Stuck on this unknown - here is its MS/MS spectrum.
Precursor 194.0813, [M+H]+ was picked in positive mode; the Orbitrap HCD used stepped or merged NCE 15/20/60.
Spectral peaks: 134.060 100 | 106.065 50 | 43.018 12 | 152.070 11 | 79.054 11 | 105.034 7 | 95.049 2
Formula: C10H11NO3
Smiles: c1(NC(C)=O)ccccc1CC(=O)O
Name: 2-(2-acetamidophenyl)acetic acid
